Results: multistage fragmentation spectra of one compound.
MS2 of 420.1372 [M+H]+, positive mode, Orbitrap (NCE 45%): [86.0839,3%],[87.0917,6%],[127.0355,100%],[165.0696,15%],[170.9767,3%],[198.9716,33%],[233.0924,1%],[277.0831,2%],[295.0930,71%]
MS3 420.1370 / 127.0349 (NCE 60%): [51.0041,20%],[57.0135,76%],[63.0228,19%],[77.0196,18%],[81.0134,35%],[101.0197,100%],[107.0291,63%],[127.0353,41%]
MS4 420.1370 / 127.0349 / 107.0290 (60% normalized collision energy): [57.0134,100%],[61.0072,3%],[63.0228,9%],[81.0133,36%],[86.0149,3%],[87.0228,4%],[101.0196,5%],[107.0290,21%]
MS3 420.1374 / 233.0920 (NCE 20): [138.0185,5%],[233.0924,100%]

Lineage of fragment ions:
C20H20F2N3O5+, minus C8H7F2NO2 gives C12H13N2O3+
What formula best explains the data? C20H19F2N3O5
What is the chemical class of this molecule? Pyridines and derivatives / Pyridinecarboxylic acids and derivatives
Known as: Dolutegravir
Assigned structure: CC1CCOC2Cn3cc(C(=O)NCc4ccc(F)cc4F)c(=O)c(O)c3C(=O)N12
